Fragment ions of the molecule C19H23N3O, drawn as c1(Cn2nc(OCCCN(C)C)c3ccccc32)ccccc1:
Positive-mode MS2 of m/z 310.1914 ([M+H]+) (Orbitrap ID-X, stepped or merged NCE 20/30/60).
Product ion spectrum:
Strong	58.065; 86.096
Medium	265.133; 310.192
Weak	91.054
